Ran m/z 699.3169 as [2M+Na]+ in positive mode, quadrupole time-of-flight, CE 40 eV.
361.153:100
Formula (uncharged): C20H22N2O3. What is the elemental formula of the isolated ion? C40H44N4NaO6+.
